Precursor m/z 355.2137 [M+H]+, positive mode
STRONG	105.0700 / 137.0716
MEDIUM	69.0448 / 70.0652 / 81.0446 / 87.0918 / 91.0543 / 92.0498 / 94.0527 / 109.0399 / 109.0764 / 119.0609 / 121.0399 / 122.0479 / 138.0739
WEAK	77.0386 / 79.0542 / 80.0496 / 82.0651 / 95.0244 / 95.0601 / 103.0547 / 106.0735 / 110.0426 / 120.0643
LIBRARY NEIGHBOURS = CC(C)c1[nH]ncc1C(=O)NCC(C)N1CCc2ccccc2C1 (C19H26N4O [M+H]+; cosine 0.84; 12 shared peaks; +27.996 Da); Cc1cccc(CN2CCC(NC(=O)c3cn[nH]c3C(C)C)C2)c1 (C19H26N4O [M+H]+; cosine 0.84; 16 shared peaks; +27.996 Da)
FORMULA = C20H26N4O2
SMILES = n1cc(C(=O)NC2CCN(C(=O)CCc3ccccc3)C2)c(C(C)C)[nH]1
NAME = N-[1-(3-phenylpropanoyl)pyrrolidin-3-yl]-5-(propan-2-yl)-1H-pyrazole-4-carboxamide
INSTRUMENT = Bruker timsTOF Pro 2
COLLISION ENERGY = 60 eV
CCS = 187.9
